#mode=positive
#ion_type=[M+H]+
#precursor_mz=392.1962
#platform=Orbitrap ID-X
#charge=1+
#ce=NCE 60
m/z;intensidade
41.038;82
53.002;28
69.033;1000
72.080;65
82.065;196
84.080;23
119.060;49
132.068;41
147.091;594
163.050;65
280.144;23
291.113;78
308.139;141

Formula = C23H25N3O3
Smiles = CCC1=Nc2ccccc2N=C(NC(=O)C2CC2)C1c1ccc(OC)c(OC)c1
Name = N-[3-(3,4-dimethoxyphenyl)-4-ethyl-3H-1,5-benzodiazepin-2-yl]cyclopropanecarboxamide
